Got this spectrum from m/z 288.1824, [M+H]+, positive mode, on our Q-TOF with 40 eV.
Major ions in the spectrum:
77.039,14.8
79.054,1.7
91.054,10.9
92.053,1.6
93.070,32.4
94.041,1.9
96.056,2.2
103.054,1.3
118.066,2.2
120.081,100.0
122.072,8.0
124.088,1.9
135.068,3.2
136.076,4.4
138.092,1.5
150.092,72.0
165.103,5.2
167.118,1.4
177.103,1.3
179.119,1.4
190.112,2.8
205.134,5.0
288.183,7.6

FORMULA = C15H21N5O
SMILES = COc1c(C)cnc(CNC2CCc3ncnn3C2)c1C
